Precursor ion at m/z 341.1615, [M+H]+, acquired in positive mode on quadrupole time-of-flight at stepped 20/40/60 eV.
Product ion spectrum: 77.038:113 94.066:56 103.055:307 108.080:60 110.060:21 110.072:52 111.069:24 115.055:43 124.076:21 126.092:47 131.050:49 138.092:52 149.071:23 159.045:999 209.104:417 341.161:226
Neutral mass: 340.1535
Precursor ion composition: C18H21N4O3+
Main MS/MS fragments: 209.104 C9H13N4O2+, 159.045 C10H7O2+, 131.050 C9H7O+, 115.055 C9H7+, 110.072 C5H8N3+, 103.055 C8H7+, 94.066 C6H8N+, 77.038 C6H5+
The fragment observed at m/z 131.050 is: C9H7O+
Seeing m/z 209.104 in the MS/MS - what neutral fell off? C9H8O
Class-specific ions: 77.038 = phenyl
Which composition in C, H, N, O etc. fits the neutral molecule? C18H20N4O3
Rings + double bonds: 11
What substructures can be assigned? amide; methoxy; benzene ring; pyrrolidine; furan
Output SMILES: COC1CN(C(=O)c2oc3ccccc3c2C)CC1c1cn(C)nn1
Compound: 4-[(3S,4S)-4-methoxy-1-(3-methyl-1-benzofuran-2-carbonyl)pyrrolidin-3-yl]-1-methyl-1H-1,2,3-triazole
